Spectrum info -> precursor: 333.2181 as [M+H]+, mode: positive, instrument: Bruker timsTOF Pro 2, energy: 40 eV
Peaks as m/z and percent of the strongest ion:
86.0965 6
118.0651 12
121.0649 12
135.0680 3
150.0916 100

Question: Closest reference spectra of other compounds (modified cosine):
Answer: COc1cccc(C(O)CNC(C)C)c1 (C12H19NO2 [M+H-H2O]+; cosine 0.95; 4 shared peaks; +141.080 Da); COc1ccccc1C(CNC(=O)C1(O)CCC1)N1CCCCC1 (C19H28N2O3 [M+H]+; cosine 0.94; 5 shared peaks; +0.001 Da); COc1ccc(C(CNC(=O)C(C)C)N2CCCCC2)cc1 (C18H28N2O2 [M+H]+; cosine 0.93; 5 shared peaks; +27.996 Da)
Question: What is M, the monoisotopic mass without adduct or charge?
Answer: 332.2100
Question: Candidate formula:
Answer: C19H28N2O3
Question: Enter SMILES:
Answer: C1CCC1(O)C(=O)NCC(c1ccc(OC)cc1)N1CCCCC1
